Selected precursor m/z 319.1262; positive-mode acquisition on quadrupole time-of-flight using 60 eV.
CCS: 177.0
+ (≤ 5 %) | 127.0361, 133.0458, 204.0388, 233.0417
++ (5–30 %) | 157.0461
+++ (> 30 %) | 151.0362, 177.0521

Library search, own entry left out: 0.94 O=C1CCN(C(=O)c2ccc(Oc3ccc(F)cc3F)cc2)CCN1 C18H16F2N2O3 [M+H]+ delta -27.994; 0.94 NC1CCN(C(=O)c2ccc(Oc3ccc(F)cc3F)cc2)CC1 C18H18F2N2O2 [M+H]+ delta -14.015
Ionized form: [M+H]+
Which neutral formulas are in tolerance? C17H16F2N2O2 (+3.0 ppm), C22H19Cl (+4.4 ppm), C10H13F3N8O (+7.8 ppm), C10H21F3N4S2 (+9.3 ppm); 56 CHNOPSFCl formulas within 10 ppm
Formula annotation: C17H16F2N2O2
Major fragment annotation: 233.0417 C13H7F2O2+, 204.0388 C12H6F2O+, 177.0521 C11H7F2+
Suggested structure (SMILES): NC1CCN(C(=O)c2ccc(Oc3ccc(F)cc3F)cc2)C1
